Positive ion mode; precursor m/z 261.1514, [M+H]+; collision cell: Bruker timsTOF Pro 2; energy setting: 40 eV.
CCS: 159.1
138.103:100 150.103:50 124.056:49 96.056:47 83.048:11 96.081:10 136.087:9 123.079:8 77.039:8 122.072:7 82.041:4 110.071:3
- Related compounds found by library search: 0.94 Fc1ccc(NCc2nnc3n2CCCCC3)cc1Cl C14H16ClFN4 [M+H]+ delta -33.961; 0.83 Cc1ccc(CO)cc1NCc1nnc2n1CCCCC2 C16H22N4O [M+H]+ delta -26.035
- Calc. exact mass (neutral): 260.1437
- Which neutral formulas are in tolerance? C14H17FN4 (+1.5 ppm), C11H18F2N4O (-2.9 ppm), C13H22ClFN2 (-5.5 ppm), C13H21FO4 (+6.7 ppm), C8H19F3N4O2 (-7.3 ppm); 7 CHNOPSFCl formulas within 10 ppm
- Suggest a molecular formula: C14H17FN4
- Give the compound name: 2-fluoro-N-({5H,6H,7H,8H,9H-[1,2,4]triazolo[4,3-a]azepin-3-yl}methyl)aniline
- Elucidated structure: Fc1ccccc1NCc1nnc2n1CCCCC2
